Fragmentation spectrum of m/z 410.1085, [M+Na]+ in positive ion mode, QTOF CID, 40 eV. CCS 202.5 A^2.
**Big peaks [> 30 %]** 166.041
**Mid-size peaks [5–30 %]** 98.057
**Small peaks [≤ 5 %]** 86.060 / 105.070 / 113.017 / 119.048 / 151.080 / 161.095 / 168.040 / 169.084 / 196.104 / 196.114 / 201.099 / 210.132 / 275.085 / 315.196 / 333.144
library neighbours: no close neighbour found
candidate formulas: C19H27Cl2NOS (+0.6 ppm), C18H21N5OS2 (+1.4 ppm), C16H28Cl2FNO2S (-2.3 ppm), C14H18F5N3O4 (-6.4 ppm); 128 CHNOPSFCl formulas within 10 ppm
formula: C18H21N5OS2
groups: urea, benzene ring, thiazole
smiles: Cc1cccc(Cc2sc(NC(=O)N(C)Cc3nnc(C)s3)nc2C)c1
